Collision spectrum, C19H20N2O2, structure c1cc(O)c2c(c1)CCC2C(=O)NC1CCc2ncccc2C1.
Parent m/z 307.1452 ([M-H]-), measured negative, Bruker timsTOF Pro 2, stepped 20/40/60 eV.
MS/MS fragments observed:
130.042		5 C9H6O-
131.050		15 C9H7O-
133.067		13 C9H9O-
159.045		46 C10H7O2-
176.072		66 C10H10NO2-
307.145		100 C19H19N2O2-
CCS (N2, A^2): 197.6
